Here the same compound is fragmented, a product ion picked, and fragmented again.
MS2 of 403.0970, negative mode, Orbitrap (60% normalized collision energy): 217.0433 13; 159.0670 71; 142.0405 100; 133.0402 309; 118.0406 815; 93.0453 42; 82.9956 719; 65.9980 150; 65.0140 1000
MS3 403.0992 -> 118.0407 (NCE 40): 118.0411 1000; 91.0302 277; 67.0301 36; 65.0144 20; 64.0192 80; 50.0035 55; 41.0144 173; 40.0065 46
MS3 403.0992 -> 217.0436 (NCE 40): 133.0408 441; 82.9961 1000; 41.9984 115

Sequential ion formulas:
C20H15N6O2S- -(C9H6N4O)-> C11H9N2OS-
1. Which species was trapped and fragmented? [M-H]-
2. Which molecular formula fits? C20H16N6O2S
3. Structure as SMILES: Nc1c(C(=O)Nc2cccc(NC(=O)c3cccs3)c2)cnn1-c1ccccn1
